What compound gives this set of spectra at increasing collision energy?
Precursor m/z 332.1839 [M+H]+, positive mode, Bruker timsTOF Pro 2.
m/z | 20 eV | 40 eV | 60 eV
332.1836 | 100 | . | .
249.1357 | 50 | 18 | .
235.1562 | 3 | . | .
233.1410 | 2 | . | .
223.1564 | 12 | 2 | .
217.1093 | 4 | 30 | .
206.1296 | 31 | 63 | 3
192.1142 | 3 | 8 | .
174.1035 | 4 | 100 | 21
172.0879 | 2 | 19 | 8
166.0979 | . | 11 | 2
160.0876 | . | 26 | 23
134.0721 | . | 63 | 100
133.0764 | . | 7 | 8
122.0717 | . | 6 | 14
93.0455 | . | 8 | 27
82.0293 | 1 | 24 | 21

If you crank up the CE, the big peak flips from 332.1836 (C15H22N7O2+) to 134.0721 (C7H8N3+).
- Molecular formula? C15H21N7O2
- What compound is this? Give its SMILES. COC1CC(CNC(=O)c2cnnn2C)N(c2cc(C)ncn2)C1
